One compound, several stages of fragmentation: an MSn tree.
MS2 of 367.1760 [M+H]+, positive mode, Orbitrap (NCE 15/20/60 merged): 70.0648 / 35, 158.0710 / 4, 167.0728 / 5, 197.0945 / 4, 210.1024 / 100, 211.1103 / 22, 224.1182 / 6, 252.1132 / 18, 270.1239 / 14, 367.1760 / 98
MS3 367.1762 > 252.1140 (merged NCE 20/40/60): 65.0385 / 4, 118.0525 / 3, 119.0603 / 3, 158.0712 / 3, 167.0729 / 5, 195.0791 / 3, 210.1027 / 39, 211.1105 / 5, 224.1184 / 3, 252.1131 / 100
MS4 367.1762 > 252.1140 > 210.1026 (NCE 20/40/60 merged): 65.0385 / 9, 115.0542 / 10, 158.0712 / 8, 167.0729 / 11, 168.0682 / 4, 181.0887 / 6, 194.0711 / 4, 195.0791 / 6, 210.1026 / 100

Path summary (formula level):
C20H23N4O3+ -(C5H9NO2)-> C15H14N3O+ -(C2H2O)-> C13H12N3+
From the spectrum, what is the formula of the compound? C20H22N4O3
Output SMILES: Cc1nc2c3ccccc3nn2c(C)c1CCC(=O)N1CCCC1C(=O)O
